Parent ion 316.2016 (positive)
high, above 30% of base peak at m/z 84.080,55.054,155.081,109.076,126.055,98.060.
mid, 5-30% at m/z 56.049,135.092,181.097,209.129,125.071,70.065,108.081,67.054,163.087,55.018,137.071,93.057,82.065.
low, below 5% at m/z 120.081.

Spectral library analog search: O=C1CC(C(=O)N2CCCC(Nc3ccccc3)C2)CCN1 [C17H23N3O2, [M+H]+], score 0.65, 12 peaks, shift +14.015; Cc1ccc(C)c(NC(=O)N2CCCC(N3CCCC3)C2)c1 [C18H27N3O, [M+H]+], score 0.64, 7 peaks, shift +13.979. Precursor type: [M+H]+. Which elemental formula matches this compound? C18H25N3O2. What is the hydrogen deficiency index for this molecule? 8. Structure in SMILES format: CN(c1ccccc1)C1CCN(C(=O)C2CCNC(=O)C2)CC1. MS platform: Orbitrap ID-X. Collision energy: NCE 60%.
